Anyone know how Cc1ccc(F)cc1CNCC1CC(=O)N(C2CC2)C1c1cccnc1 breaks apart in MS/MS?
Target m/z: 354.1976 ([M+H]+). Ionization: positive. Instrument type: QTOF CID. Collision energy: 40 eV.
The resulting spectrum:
strong (>30%): 123.061 [C8H8F+]
medium (5-30%): 118.066 132.082 134.097 149.108 150.072 [C9H9FN+] 160.076 [C10H10NO+] 178.104 [C11H13FN+]
weak (<5%): 103.055 146.061 [C9H8NO+] 217.134 [C13H17N2O+]
CCS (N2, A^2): 183.9
